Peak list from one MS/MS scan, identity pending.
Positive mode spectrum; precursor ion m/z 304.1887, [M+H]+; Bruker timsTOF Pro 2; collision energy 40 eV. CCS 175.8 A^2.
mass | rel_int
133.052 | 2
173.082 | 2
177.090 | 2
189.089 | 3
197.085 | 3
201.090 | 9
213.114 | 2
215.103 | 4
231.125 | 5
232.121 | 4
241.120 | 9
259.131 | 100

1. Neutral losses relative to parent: C2H7N (dimethylamine or ethylamine) to 259.131
2. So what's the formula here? C14H21N7O
3. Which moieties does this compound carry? alcohol; tertiary amine; aniline nitrogen; pyrrolidine; pyrazole; pyrimidine
4. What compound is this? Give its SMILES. [nH]1cc(Nc2cc(N3CC(O)CC3CN(C)C)ncn2)cn1
